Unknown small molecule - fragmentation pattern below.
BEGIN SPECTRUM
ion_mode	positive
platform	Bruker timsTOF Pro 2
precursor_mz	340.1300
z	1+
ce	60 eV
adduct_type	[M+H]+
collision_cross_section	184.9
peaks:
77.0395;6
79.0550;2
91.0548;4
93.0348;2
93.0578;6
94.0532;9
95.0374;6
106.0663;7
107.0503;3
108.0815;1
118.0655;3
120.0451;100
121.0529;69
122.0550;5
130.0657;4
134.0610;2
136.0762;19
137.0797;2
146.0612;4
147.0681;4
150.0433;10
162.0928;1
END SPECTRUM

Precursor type [M+H]+; M(neutral) = 340.1300 - 1.0073 = 339.1227 Da.
61 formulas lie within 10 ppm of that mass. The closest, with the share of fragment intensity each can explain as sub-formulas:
C11H17N9O2S +0.4 ppm, 100%
C18H17N3O4 +2.4 ppm, 98%
C13H18ClN7O2 +4.9 ppm, 100%
C12H18N7O3P +5.5 ppm, 100%
Parsimony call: C18H17N3O4 (+2.4 ppm, RDBE 12) beats C11H17N9O2S, which covers the fragments equally but needs more heteroatom kinds.
Explaining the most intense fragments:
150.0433 C7H6N2O2+, loss of C11H12NO2
136.0762 C8H10NO+, loss of C10H8N2O3
121.0529 C7H7NO+, loss of C11H11N2O3
120.0451 C7H6NO+, loss of C11H12N2O3
106.0663 C7H8N+, loss of C11H10N2O4
Which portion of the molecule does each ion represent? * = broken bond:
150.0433 *Nc1ccc2oc(=O)[nH]c2c1
136.0762 *CN(*)c1ccccc1OC
121.0529 *N(*)c1ccccc1OC
120.0451 *N(*)c1ccccc1OC
Identity: 5-{[1-(2-methoxyphenyl)-2-oxopyrrolidin-3-yl]amino}-2,3-dihydro-1,3-benzoxazol-2-one, C18H17N3O4, structure COc1ccccc1N1CCC(Nc2ccc3oc(=O)[nH]c3c2)C1=O.
